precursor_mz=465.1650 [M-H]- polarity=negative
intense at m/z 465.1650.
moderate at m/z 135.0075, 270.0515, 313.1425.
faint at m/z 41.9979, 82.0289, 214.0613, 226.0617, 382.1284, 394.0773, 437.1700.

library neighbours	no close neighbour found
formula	C25H26N2O7
smiles	COc1cc(C2C(C(=O)c3ccco3)=C(O)C(=O)N2c2cc(C)on2)ccc1OCCC(C)C
instrument	Orbitrap ID-X
collision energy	NCE 20%
